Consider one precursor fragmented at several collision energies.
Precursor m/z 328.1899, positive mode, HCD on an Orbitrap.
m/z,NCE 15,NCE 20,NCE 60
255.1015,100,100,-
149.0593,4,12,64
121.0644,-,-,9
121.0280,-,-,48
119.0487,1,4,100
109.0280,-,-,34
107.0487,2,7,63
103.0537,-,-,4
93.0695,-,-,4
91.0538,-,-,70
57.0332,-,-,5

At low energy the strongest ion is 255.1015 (C16H15O3+), but at high energy 119.0487 (C8H7O+) outgrows it.
{"adduct": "[M+H]+", "fragments": "255.1015 C16H15O3+; 149.0593 C9H9O2+; 121.0280 C7H5O2+; 119.0487 C8H7O+; 109.0280 C6H5O2+; 107.0487 C7H7O+; 91.0538 C7H7+", "formula": "C20H25NO3", "smiles": "O(CC1COc2ccccc2O1)c1ccc(CNC(C)(C)C)cc1"}
